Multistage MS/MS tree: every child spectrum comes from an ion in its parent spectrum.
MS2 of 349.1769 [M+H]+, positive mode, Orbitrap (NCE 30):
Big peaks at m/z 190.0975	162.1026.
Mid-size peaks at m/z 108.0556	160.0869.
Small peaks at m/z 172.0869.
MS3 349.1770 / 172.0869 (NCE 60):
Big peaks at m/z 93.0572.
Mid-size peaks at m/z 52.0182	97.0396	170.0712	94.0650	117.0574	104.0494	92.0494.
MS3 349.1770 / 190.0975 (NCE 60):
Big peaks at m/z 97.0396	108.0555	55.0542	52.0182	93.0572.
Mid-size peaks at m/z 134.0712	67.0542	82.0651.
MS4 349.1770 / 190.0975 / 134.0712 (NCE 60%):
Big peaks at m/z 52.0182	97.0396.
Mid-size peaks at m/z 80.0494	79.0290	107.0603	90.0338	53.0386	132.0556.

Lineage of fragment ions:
C19H21N6O+, minus C9H11N3O gives C10H10N3+
C19H21N6O+, minus C9H9N3 gives C10H12N3O+, minus C3H4O gives C7H8N3+
Give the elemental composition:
C19H20N6O
Please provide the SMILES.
c1cc(-c2cnc[nH]2)ccc1NC(=O)C1CCN(c2cnccn2)CC1
